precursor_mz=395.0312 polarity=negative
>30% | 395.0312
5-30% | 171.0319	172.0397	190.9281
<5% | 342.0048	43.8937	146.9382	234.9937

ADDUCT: [M-H]-
NEUTRAL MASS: 396.0392
CANDIDATE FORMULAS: C21H14FO3PS (-0.1 ppm), C23H12N2OS2 (-1.6 ppm), C17H11F3N2O4S (-1.7 ppm), C23H9FN2O2S (+4.0 ppm); 118 CHNOPSFCl formulas within 5 ppm
FORMULA: C17H11F3N2O4S
FRAGMENTS: 342.0048 C17H6F2NO3S-, 172.0397 C10H6NO2-, 171.0319 C10H5NO2-
SMILES: O=S(=O)(Nc1cccc(C(F)(F)F)c1)c1ccc2c(c1)-c1oncc1CO2
INSTRUMENT: Orbitrap ID-X
COLLISION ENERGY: NCE 20
